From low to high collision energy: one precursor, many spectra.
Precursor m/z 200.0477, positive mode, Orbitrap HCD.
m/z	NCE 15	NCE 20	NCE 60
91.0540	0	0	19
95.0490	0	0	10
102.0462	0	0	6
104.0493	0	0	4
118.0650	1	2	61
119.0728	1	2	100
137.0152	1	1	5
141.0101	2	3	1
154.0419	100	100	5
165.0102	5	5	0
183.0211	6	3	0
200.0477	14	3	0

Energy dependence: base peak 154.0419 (C8H9ClN+) at low CE -> 119.0728 (C8H9N+) at high CE.
Question: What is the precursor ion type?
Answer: [M+H]+
Question: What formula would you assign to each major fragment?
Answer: 154.0419 C8H9ClN+, 119.0728 C8H9N+, 118.0650 C8H8N+, 91.0540 C7H7+
Question: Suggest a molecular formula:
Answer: C9H10ClNO2
Question: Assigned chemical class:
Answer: Organic acids and derivatives > Carboxylic acids and derivatives > Amino acids, peptides, and analogues
Question: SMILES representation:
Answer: NC(Cc1ccc(Cl)cc1)C(=O)O
Question: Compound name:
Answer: Fenclonine
